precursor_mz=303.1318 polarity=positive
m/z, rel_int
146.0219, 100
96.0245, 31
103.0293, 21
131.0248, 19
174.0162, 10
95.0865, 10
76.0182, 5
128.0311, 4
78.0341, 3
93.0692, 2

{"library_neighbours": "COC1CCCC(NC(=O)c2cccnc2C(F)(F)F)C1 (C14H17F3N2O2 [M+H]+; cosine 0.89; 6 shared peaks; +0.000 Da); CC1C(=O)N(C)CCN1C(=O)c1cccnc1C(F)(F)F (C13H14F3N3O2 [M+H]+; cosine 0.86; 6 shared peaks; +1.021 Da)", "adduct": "[M+H]+", "neutral_mass": "302.1242", "candidate_formulas": "C10H23ClN2O6 (+0.2 ppm), C14H17F3N2O2 (+1.0 ppm), C12H22F3O3P (-4.4 ppm), C13H25Cl2FO2 (+9.8 ppm); 38 CHNOPSFCl formulas within 10 ppm", "formula": "C14H17F3N2O2", "fragments": "174.0162 C7H3F3NO+, 146.0219 C6H3F3N+, 128.0311 C6H4F2N+, 103.0293 C6H3N2+, 95.0865 C7H11+, 78.0341 C5H4N+, 76.0182 C5H2N+", "smiles": "c1cnc(C(F)(F)F)c(C(=O)NC2CCOC(C)(C)C2)c1", "instrument": "Bruker timsTOF Pro 2", "collision_energy": "60 eV", "ccs": "157.9"}
